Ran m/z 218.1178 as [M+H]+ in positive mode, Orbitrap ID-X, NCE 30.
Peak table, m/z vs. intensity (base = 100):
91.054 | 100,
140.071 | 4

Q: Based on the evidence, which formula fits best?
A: C13H15NO2
Q: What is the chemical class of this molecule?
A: Benzenoids > Benzene and substituted derivatives
Q: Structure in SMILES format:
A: CC(=O)C1CCC(=O)N1Cc1ccccc1
